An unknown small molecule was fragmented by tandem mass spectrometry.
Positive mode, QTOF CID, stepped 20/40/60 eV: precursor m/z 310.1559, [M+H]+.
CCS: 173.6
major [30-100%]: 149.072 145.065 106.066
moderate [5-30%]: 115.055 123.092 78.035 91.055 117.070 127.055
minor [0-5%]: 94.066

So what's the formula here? C18H19N3O2. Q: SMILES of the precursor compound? Cc1c(CNC(=O)NCCc2ccccn2)oc2ccccc12.
